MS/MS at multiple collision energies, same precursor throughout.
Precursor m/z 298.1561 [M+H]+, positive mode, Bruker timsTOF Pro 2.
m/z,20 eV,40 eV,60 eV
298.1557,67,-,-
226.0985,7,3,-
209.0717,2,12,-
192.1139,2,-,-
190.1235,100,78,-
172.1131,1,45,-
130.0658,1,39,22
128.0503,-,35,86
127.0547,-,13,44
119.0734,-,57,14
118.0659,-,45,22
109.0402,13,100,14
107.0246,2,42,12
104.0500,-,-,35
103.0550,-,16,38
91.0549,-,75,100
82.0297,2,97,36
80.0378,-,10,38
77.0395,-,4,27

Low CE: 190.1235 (C12H16NO+) most intense. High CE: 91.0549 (C7H7+) most intense.
Formula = C17H19N3O2
Smiles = CC1(C)COC(c2ccccc2)CN1C(=O)c1cncnc1
